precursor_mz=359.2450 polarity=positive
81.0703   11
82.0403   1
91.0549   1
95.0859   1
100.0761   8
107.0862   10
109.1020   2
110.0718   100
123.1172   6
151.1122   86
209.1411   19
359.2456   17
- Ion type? [M+H]+
- So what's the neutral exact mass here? 358.2369
- Suggest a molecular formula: C20H30N4O2
- Fragment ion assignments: 209.1411 C10H17N4O+; 151.1122 C10H15O+; 123.1172 C9H15+; 110.0718 C5H8N3+; 107.0862 C8H11+; 100.0761 C5H10NO+; 81.0703 C6H9+
- How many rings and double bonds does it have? 8
- Structural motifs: amide; methoxy; pyrrolidine
- Connectivity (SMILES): COC1CC(c2nnc3n2CCC3)N(C(=O)C=C2CCC(C)(C)CC2)C1
- Instrument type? Bruker timsTOF Pro 2
- Collision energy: 40 eV
- CCS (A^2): 197.4
